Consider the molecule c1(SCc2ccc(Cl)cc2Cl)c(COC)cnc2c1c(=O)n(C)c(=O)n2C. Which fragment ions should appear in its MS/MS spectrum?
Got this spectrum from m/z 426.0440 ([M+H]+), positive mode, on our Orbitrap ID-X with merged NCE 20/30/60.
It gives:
m/z | 114.0008 | 153.0481 | 158.9763 | 191.0689 | 195.0223 | 223.0592 | 236.0488 | 237.0567 | 252.0438 | 267.0672 | 394.0177 | 426.0445
I(rel) | 27 | 38 | 875 | 37 | 205 | 23 | 111 | 912 | 1000 | 775 | 297 | 519
